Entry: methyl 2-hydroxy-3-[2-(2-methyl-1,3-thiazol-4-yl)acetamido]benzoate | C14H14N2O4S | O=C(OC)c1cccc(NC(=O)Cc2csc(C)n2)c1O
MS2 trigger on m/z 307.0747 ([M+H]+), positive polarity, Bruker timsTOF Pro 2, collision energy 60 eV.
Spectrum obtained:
Low, below 5% at m/z 106.0287; 114.0173; 160.0222; 201.0478.
Mid, 5-30% at m/z 72.9907; 80.0494; 90.0337; 136.0396; 140.0169.
High, above 30% of base peak at m/z 70.9950; 108.0447; 112.0218.
CCS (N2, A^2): 171.9
